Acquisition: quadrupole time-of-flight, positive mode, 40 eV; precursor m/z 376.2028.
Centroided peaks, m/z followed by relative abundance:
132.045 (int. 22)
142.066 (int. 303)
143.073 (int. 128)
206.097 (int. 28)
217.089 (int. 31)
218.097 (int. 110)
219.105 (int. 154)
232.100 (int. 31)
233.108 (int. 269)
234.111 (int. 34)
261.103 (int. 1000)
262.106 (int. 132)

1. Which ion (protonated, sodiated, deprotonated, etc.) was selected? [M+H]+
2. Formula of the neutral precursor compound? C23H25N3O2
3. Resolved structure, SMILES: O=C(c1cccc(NCc2cnc3ccccc3c2)c1)N1CCC(CO)CC1
